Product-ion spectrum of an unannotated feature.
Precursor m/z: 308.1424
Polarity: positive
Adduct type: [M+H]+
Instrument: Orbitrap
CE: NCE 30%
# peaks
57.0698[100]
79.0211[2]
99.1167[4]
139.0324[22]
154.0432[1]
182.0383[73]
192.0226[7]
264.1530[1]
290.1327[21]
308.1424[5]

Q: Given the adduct [M+H]+, what is the neutral mass? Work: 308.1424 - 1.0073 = 307.1351 Da.
At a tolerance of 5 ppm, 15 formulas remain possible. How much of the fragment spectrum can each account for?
C14H23ClFNO3 +0.2 ppm, 99%
C13H23FNO4P +0.8 ppm, 99%
C15H21N3O2S -1.1 ppm, 100%
C10H22ClN7S +1.7 ppm, 90%
C8H18FN9OS +4.0 ppm, 87%
Best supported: C15H21N3O2S, mass error -1.1 ppm, RDBE 7.
Annotated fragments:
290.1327 C15H20N3OS+, loss of water (H2O)
192.0226 C8H6N3OS+, loss of C7H16O
182.0383 C7H8N3OS+, loss of C8H14O
139.0324 C6H7N2S+, loss of C9H15NO2
99.1167 C7H15+, loss of C8H7N3O2S
57.0698 C4H9+, loss of C11H13N3O2S; butyl cation
Hence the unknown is CCCC(CCC)C(=O)Nc1c(C)nc2sccn2c1=O, corresponding to C15H21N3O2S.
